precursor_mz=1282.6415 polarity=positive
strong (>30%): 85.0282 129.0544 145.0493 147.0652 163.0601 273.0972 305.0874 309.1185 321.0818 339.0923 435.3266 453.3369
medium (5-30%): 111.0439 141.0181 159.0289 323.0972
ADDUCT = [M+NH4]+
NEUTRAL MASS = 1264.6088
FORMULA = C60H96O28
CLASS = Terpene glycosides
SMILES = CC(=O)OC1C(OC(=O)C(C)C)C2(CO)C(CC1(C)C)C1=CCC3C4(C)CCC(OC5OC(C)C(OC6OC(C(=O)O)C(O)C(OC7OC(CO)C(O)C(O)C7OC7OC(CO)C(O)C(O)C7O)C6O)C(O)C5O)C(C)(C)C4CCC3(C)C1(C)C(O)C2O
INSTRUMENT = Orbitrap ID-X
COLLISION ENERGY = NCE 20%
